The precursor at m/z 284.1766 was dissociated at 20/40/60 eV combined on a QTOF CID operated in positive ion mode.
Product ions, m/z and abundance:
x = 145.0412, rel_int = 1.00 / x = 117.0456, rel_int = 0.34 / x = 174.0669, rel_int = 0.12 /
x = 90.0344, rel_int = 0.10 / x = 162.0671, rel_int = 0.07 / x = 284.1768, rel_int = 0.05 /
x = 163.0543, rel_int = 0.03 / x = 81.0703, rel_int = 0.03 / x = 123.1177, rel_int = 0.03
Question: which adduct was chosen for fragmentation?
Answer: [M+H]+
Question: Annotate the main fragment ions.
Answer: 174.0669 C9H8N3O+, 162.0671 C8H8N3O+, 145.0412 C8H5N2O+, 117.0456 C7H5N2+, 90.0344 C6H4N+
Question: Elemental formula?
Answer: C17H21N3O
Question: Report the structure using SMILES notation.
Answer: CC(C)C1N(C(=O)c2cccc3[nH]cnc23)CC12CCC2
